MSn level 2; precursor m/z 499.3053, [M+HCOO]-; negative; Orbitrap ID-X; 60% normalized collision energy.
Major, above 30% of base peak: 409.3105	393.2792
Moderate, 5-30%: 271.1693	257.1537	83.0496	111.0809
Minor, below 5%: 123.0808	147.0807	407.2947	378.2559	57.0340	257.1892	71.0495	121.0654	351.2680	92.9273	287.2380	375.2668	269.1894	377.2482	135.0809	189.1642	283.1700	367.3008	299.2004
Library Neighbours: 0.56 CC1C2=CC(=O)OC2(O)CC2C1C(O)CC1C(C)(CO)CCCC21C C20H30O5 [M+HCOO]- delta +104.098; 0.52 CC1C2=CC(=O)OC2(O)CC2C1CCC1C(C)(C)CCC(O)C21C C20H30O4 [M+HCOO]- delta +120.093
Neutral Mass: 454.3083
Candidate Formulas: C17H43ClN10S (-2.3 ppm), C29H42O4 (-2.7 ppm), C16H40FN10O2P (+3.0 ppm), C21H44ClFN4O3 (-3.3 ppm); 30 CHNOPSFCl formulas within 5 ppm
Formula: C29H42O4
Fragments: 409.3105 C28H41O2-; 393.2792 C27H37O2-; 271.1693 C18H23O2-; 257.1537 C17H21O2-; 83.0496 C5H7O-
Smiles: C=C(CCC(C)C1CCC2C3=C(C(=O)CC21C)C1(C)CCC(=O)C(C)C1CC3)C(C)C(=O)O
Name: Antcin A
Reported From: Taiwanofungus camphoratus
